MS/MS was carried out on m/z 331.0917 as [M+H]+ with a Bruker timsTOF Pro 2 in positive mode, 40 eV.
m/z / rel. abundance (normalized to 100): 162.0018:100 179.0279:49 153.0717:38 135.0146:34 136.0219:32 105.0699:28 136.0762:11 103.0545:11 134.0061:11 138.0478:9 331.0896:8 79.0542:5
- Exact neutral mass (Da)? 330.0838
- List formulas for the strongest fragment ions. 179.0279 C8H7N2OS+, 153.0717 C9H10FO+, 138.0478 C8H7FO+, 136.0762 C8H10NO+, 136.0219 C7H6NS+, 134.0061 C7H4NS+, 105.0699 C8H9+, 103.0545 C8H7+
- Formula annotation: C17H15FN2O2S
- Compute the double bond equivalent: 11
- Structural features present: amide, methoxy, benzene ring, thiazole
- Propose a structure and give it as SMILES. c1c(OC)cccc1C(CF)NC(=O)c1ccc2ncsc2c1
